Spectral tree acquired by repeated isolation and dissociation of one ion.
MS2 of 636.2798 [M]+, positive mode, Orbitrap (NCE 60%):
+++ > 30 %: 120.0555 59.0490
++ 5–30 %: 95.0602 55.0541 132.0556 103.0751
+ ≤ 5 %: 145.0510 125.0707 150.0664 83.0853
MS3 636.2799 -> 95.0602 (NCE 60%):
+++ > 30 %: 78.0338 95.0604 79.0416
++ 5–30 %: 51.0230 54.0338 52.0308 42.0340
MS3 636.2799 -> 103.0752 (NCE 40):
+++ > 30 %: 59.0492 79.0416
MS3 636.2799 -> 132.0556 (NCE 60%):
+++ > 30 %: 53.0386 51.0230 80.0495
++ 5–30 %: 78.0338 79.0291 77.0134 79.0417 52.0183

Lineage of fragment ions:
C30H43ClN5O8+ -(C25H36ClN3O8)-> C5H7N2+
C30H43ClN5O8+ -(C25H32ClN5O6)-> C5H11O2+
C30H43ClN5O8+ -(C23H37ClN2O8)-> C7H6N3+
Formula	C30H43ClN5O8+
Smiles	COCCOCCOCCOCCOC(=O)OC[n+]1ccc(NC(=NCCCCCCOc2ccc(Cl)cc2)NC#N)cc1
Name	Teglarinad
